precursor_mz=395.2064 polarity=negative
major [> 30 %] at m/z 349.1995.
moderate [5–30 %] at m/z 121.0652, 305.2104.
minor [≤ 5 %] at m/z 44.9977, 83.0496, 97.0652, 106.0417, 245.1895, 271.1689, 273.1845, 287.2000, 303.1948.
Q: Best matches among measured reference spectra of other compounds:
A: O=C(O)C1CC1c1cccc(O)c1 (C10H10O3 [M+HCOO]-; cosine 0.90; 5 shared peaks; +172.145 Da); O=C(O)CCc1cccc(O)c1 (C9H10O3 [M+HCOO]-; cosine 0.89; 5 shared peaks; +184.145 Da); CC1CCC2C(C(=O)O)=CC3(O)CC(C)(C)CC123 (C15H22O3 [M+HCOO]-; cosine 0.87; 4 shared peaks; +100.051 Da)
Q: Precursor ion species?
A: [M+HCOO]-
Q: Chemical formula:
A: C20H30O5
Q: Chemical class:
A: Naphthofurans
Q: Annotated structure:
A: CC1C2=CC(=O)OC2(O)CC2C1C(O)CC1C(C)(CO)CCCC21C
Q: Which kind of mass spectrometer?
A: Orbitrap ID-X, MSn scans merged into one pseudo-MS2
Q: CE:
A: NCE 15/20/40/60 merged
